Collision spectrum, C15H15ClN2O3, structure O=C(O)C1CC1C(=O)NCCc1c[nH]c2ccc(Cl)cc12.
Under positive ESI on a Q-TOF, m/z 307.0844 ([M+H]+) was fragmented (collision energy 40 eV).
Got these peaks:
strong (>30%): 143.0735 [C10H9N+] 178.0425 [C10H9ClN+]
medium (5-30%): 113.0238 [C5H5O3+] 176.1186
weak (<5%): 157.0353 115.0547 [C9H7+]
Ion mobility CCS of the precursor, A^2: 166.0
